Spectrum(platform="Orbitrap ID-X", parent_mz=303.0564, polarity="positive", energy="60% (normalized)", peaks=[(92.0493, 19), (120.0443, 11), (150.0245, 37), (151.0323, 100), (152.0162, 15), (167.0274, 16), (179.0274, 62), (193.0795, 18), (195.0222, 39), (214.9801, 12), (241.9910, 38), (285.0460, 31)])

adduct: [M+H]+
formula: C11H15N2O4PS
class: Organoheterocyclic compounds > Azoles > Thiazoles
smiles: CC(C)Cc1sc(N)nc1-c1ccc(P(=O)(O)O)o1
